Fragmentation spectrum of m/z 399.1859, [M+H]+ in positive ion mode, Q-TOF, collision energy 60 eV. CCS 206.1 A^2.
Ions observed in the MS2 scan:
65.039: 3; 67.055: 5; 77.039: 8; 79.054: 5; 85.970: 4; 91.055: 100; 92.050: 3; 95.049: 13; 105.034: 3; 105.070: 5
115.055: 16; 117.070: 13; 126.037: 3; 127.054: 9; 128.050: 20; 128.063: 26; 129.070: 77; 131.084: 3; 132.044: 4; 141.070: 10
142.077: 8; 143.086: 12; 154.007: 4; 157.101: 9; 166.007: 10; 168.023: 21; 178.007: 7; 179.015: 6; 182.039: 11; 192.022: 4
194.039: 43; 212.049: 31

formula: C21H26N4O2S
smiles: O=C(Nc1nnc(C2CCOCC2)s1)N1CC(c2ccccc2)C2(CCC2)C1
